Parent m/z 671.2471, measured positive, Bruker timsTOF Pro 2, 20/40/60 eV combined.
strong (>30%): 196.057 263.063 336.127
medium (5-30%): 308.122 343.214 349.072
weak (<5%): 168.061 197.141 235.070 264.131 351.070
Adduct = [2M+H]+
Formula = C15H15F2N5O2
Smiles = CN(C)C(=O)c1cn(C2CCN(c3c(F)cccc3F)C2=O)nn1
